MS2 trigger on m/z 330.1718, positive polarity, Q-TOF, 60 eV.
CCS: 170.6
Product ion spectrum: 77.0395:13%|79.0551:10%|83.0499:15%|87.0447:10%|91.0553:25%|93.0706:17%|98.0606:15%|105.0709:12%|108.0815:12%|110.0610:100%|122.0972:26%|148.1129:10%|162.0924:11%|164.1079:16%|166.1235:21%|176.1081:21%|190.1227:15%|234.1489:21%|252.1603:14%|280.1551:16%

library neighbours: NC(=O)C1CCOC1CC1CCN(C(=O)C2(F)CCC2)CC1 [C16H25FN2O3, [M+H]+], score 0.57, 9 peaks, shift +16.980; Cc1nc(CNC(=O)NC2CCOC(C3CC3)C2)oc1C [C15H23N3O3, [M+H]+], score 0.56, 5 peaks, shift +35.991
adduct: [M+H]+
candidate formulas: C17H20FN5O (-2.0 ppm), C16H24FNO5 (+2.0 ppm), C19H24ClN3 (-4.1 ppm), C11H27N3O6S (+7.5 ppm), C18H29Cl2N (-9.7 ppm); 35 CHNOPSFCl formulas within 10 ppm
formula: C16H24FNO5
precursor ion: C16H25FNO5+
smiles: O=C(O)C1CCC(C2CCN(C(=O)C3(F)CCOCC3)CC2)O1
